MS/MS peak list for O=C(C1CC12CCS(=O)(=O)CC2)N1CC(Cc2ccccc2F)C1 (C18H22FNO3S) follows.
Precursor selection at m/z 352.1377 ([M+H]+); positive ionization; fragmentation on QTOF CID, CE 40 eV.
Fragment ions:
{77.039, 18}, {91.055, 28}, {93.070, 91}, {109.045, 24}, {121.065, 2}, {129.070, 5}, {134.053, 3}, {147.061, 4}, {149.077, 100}, {151.022, 5}, {159.048, 7}, {166.103, 72}, {244.113, 3}
CCS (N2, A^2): 178.3
